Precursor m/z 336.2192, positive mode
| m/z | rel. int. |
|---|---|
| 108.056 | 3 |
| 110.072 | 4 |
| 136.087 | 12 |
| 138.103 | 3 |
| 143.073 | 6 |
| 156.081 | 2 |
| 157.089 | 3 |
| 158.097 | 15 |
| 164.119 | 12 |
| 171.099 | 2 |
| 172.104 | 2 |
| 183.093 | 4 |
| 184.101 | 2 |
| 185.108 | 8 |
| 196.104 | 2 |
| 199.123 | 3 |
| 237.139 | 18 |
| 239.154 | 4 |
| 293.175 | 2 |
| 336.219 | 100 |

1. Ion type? [M+H]+
2. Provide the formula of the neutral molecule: C20H25N5
3. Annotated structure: c1nnc(C2CCN(c3c(C)c(C)nc4ccccc34)CC2)n1CC
4. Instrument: Bruker timsTOF Pro 2
5. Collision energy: stepped 20/40/60 eV
6. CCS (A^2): 184.3
